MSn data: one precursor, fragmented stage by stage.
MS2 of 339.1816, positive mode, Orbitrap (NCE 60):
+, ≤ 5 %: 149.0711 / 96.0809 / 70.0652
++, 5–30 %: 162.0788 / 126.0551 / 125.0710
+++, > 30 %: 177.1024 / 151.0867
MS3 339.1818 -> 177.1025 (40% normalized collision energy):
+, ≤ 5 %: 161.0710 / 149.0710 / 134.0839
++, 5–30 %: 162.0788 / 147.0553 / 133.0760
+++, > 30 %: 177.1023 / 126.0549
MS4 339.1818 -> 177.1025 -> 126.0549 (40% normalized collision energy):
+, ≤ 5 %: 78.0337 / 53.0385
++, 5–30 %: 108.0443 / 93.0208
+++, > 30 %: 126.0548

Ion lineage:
C19H23N4O2+ -(C9H10N2O)-> C10H13N2O+
1. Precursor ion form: [M+H]+
2. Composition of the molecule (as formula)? C19H22N4O2
3. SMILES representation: COc1ccnc(N2CCN(C(C)c3nc4ccccc4o3)CC2)c1
